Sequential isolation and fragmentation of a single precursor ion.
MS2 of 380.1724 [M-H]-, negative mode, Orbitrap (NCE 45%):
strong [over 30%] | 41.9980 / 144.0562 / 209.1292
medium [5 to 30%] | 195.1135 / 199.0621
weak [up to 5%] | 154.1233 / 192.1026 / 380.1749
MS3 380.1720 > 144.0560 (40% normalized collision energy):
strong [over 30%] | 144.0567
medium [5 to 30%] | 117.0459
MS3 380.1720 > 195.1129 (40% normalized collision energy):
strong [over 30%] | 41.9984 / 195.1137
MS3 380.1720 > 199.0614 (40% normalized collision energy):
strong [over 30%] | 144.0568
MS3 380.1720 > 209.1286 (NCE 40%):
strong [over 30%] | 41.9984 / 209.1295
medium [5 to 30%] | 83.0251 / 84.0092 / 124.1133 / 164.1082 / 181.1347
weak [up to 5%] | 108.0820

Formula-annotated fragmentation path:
C20H22N5O3- -(C12H16N2O3)-> C8H6N3-
C20H22N5O3- -(C10H7N3O)-> C10H15N2O2-
C20H22N5O3- -(C10H15NO2)-> C10H7N4O-
C20H22N5O3- -(C9H5N3O)-> C11H17N2O2-
1. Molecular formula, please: C20H23N5O3
2. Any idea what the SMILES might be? CC1CC(C)CC2(C1)NC(=O)N(CC(=O)Nc1ccc3nccnc3c1)C2=O
